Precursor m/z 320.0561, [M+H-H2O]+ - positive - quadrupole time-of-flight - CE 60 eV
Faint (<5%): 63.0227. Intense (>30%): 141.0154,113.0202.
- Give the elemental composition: C16H13F2NO3S
- Note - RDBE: 10
- SMILES: O=C(Nc1sc2c(c1C(=O)O)CCCC2)c1c(F)cccc1F
